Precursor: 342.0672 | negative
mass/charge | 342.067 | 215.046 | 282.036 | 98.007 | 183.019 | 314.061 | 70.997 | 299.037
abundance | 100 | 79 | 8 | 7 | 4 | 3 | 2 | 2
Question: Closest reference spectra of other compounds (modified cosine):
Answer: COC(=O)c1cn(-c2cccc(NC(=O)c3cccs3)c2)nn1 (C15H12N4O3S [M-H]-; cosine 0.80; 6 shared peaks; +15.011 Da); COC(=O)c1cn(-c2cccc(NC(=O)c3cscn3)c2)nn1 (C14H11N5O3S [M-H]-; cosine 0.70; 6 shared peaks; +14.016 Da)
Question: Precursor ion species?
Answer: [M-H]-
Question: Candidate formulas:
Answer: C9H12F3N5O6 (+1.5 ppm), C15H13N5O3S (+1.7 ppm), C11H18FNO8S (+2.2 ppm), C10H8F3N9O2 (-2.4 ppm); 94 CHNOPSFCl formulas within 10 ppm
Question: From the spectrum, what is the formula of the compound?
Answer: C15H13N5O3S
Question: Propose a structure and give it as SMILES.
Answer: COC(=O)c1cn(-c2cccc(NC(=O)c3scnc3C)c2)nn1
Question: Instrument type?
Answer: Bruker timsTOF Pro 2
Question: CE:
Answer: 20 eV
Question: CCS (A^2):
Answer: 183.7
